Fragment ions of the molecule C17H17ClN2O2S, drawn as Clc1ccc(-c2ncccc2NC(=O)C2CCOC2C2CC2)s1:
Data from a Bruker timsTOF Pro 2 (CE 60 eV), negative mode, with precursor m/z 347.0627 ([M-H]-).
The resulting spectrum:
(81.9751) 31
(94.9832) 25
(141.0459) 369 (C9H5N2-)
(172.0103) 803 (C9H4N2S-)
(173.0180) 1000 (C9H5N2S-)
(205.0776) 24
(239.0275) 39
CCS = 178.6
